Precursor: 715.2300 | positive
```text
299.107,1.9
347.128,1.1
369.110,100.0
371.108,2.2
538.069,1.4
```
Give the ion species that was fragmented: [2M+Na]+. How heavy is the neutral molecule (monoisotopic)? 346.1199. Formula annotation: C14H22N2O6S. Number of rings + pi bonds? 5. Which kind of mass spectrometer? Bruker timsTOF Pro 2. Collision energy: 40 eV. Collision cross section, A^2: 255.1.
